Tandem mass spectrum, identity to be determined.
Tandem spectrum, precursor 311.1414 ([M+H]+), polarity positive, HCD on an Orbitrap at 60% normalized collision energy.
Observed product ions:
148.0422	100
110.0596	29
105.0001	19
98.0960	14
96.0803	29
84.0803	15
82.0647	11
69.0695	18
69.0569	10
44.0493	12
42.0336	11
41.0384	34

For [M+H]+ the neutral molecule weighs 311.1414 - 1.0073 = 310.1341.
My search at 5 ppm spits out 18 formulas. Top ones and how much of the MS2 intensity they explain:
C9H23N6O2PS +0.1 ppm, 100%
C8H19FN8O2S +1.8 ppm, 100%
C15H22N2O3S -3.2 ppm, 100%
C15H19FN2O4 +4.0 ppm, 94%
C13H16F2N6O -4.0 ppm, 94%
Result: C15H22N2O3S (-3.2 ppm, RDBE 6). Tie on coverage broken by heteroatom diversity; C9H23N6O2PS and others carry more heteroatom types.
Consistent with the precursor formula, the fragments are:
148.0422 C5H10NO2S+, loss of C10H13NO
110.0596 C6H8NO+, loss of C9H15NO2S
105.0001 C3H5O2S+, loss of C12H18N2O
96.0803 C6H10N+, loss of C9H13NO3S
41.0384 C3H5+, loss of C12H18N2O3S
Fragment-to-structure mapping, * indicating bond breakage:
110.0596 *Oc1cccc(C)n1
105.0001 *S(=O)(=O)C1CC1
96.0803 *CC1CCCN(*)C1
All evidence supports C15H22N2O3S with the connectivity Cc1cccc(OCC2CCCN(S(=O)(=O)C3CC3)C2)n1.
